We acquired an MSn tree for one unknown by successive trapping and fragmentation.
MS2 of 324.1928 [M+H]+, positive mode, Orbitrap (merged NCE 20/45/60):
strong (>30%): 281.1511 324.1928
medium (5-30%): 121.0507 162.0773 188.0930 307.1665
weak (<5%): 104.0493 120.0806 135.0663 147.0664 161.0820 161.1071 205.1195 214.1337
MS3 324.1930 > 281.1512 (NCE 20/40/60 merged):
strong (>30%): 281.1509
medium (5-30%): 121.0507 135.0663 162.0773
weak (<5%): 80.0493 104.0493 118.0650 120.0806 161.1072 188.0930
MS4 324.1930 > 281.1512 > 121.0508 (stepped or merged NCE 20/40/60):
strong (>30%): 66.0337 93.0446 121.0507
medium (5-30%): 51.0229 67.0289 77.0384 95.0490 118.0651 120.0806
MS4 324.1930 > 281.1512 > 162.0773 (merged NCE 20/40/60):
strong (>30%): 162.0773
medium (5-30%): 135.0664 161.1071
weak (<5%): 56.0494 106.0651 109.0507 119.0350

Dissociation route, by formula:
C17H22N7+ -(C2H5N)-> C15H17N6+ -(C10H12N2)-> C5H5N4+
C17H22N7+ -(C2H5N)-> C15H17N6+ -(C8H9N)-> C7H8N5+
- Write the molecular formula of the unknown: C17H21N7
- Tentative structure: NCCn1ncc2c(N3CCN(c4ccccc4)CC3)ncnc21
